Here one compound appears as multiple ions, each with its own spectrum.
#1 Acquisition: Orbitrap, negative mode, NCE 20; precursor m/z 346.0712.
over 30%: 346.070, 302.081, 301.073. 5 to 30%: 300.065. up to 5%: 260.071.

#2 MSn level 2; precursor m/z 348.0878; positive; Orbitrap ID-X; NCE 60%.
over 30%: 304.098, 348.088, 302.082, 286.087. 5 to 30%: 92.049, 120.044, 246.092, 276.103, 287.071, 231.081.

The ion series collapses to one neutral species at 347.0785 from 346.0712 as [M-H]-; 347.0805 from 348.0878 as [M+H]+.
FORMULA: C20H13NO5
FRAGMENTS: from the [M-H]- precursor, 302.081 C19H12NO3-; 301.073 C19H11NO3-; 300.065 C19H10NO3-
SMILES: Nc1ccc2c(c1)C(=O)OC21c2ccc(O)cc2Oc2cc(O)ccc21
NAME: 5-Aminofluorescein
